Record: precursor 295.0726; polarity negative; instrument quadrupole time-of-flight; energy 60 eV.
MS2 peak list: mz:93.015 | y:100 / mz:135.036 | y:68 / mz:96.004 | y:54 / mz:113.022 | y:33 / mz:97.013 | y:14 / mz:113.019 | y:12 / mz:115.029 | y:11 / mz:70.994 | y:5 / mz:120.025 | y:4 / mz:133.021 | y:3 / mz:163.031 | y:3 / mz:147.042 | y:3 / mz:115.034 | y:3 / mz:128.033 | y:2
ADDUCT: [M-H]-
PRECURSOR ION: C14H13F2N2OS-
FRAGMENTS: 135.036 C7H4FN2-; 96.004 C5H4S-; 93.015 C6H2F-
FORMULA: C14H14F2N2OS
RDBE: 8
SMILES: O=C(CNc1cc(F)ccc1F)NCCc1cccs1
